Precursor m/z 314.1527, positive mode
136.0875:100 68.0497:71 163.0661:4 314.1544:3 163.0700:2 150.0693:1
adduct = [M+H]+
candidate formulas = C17H19F4N (+0.2 ppm), C15H16FN7 (+1.0 ppm), C14H20FN3O4 (+5.2 ppm), C12H22F3N3OS (+5.9 ppm), C10H23N3O8 (-9.9 ppm); 34 CHNOPSFCl formulas within 10 ppm
formula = C15H16FN7
groups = tertiary amine, benzene ring, pyrazole, aryl fluoride
smiles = c1(F)ccc(C)cc1-n1nnnc1CN1CC(n2cccn2)C1
instrument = Bruker timsTOF Pro 2
collision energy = 20 eV
ccs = 171.2
